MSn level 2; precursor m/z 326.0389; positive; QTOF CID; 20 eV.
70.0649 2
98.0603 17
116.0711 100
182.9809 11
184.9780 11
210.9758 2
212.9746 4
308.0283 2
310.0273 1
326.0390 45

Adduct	[M+H]+
Neutral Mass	325.0314
Formula	C14H16BrNO3
Precursor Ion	C14H17BrNO3+
Fragments	182.9809 C8H8Br+; 116.0711 C5H10NO2+; 98.0603 C5H8NO+
Name	1-[3-(2-bromophenyl)propanoyl]pyrrolidine-3-carboxylic acid
Smiles	O=C(CCc1ccccc1Br)N1CCC(C(=O)O)C1
